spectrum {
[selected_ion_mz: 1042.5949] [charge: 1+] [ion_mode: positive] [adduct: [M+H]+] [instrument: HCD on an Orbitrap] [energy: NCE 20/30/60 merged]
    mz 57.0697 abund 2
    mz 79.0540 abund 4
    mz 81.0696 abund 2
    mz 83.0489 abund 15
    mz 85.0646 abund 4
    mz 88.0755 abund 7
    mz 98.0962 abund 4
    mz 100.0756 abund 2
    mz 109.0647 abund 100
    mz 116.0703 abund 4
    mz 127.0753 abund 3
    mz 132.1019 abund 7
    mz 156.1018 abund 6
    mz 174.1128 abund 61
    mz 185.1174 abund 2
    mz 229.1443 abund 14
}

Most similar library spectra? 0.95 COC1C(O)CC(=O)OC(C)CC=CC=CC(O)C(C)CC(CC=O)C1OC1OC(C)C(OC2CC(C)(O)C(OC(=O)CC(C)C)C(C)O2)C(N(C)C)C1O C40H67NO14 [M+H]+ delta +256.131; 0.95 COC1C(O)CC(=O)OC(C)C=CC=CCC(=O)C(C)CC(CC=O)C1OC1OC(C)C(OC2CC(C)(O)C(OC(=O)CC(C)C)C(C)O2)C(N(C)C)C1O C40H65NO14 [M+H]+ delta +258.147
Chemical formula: C53H87NO19
Identify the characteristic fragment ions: 57.0697 = butyl cation
Molecular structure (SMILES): C1(C)OC(OC2C(C)OC(OC3C(CC=O)CC(C)C(=O)C=CC(C)=CC(COC4OC(C)C(O)C(OC)C4OC)C(CC)OC(=O)CC(OC(C)=O)C3C)C(O)C2N(C)C)CC(C)(O)C1OC(=O)CC(C)C
Annotated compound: Tylvalosin
Producer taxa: Streptomyces thermotolerans
